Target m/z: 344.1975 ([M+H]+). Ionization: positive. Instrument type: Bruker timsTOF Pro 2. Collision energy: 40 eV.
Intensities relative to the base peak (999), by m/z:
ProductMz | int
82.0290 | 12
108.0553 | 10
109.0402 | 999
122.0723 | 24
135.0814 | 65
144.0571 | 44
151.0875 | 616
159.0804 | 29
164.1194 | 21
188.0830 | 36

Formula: C19H25N3O3
Groups: amide, alcohol, methoxy, benzene ring, pyrrolidine, pyrazole
Smiles: COc1cccc(C2CC(O)CN2C(=O)c2cnn(C(C)C)c2C)c1
